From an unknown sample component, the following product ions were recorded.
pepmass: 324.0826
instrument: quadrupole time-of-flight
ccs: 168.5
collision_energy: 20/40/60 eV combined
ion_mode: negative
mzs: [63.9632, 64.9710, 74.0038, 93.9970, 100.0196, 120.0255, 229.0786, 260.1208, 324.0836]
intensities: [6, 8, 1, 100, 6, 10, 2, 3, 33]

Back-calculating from [M-H]-, 324.0826 + 1.0073 yields a neutral mass of 325.0899 Da.
64 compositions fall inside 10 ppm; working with C14H16FN3O3S (+0.7 ppm; RDBE 8).
What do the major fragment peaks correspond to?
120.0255 C7H3FN-, loss of C7H12N2O3S
100.0196 C7H2N-, loss of C7H13FN2O3S
93.9970 CH4NO2S-, loss of C13H11FN2O
64.9710 HO2S-, loss of C14H14FN3O
63.9632 O2S-, loss of C14H15FN3O
These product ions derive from CNS(=O)(=O)C1CCCN(C(=O)c2ccc(F)c(C#N)c2)C1, molecular formula C14H16FN3O3S.
